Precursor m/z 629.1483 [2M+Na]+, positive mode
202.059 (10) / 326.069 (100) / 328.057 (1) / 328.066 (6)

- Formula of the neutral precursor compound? C13H13N5O2S
- Precursor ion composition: C26H26N10NaO4S2+
- What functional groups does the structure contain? amide; thiophene; pyrazole
- What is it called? N-(1-methyl-1H-pyrazol-3-yl)-3-[3-(thiophen-3-yl)-1,2,4-oxadiazol-5-yl]propanamide
- What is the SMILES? Cn1ccc(NC(=O)CCc2nc(-c3ccsc3)no2)n1
- MS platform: Bruker timsTOF Pro 2
- CE: 40 eV
- Collision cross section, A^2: 225.0
